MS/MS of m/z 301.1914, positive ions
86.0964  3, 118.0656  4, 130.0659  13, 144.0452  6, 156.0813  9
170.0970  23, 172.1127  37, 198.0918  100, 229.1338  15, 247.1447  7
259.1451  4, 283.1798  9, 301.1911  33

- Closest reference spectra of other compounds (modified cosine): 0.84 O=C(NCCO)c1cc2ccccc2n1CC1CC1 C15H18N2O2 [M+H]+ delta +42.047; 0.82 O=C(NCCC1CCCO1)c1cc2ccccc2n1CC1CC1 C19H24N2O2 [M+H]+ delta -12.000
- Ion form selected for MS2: [M+H]+
- Which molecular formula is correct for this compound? C18H24N2O2
- Identify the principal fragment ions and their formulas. 283.1798 C18H23N2O+; 247.1447 C14H19N2O2+; 229.1338 C14H17N2O+; 198.0918 C13H12NO+; 172.1127 C12H14N+; 170.0970 C12H12N+; 156.0813 C11H10N+; 130.0659 C9H8N+
- Structure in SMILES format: CCC(O)CCNC(=O)c1cc2ccccc2n1CC1CC1
- Name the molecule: 1-(cyclopropylmethyl)-N-(3-hydroxypentyl)-1H-indole-2-carboxamide
- Which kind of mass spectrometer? Bruker timsTOF Pro 2
- Energy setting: 20 eV
- CCS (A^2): 174.6
